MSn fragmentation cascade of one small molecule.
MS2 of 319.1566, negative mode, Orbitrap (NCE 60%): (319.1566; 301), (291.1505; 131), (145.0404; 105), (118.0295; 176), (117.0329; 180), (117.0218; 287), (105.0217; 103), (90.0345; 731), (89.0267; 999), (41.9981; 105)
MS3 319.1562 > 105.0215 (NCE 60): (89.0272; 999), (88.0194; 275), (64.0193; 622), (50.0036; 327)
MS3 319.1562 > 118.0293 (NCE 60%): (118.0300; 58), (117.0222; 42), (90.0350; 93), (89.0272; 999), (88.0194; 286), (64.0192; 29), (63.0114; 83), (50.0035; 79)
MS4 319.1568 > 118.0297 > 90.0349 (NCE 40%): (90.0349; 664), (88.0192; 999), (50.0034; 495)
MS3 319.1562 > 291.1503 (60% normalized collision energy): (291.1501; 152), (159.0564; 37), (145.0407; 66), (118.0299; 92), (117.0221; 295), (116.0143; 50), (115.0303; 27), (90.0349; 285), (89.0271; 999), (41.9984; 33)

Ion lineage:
C19H19N4O- -(N2)-> C19H19N2O-
What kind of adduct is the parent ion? [M-H]-. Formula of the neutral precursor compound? C19H20N4O. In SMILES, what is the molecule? Cc1ccccc1C1CCN(C(=O)c2ccc3n[nH]nc3c2)CC1.
